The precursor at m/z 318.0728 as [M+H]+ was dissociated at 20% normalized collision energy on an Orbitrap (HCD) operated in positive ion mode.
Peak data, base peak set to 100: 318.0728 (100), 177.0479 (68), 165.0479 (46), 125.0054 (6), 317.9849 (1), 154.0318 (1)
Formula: C15H15N3OS2
Smiles: Cc1csc(C(=O)NCc2cc(-c3cccs3)nn2C)c1
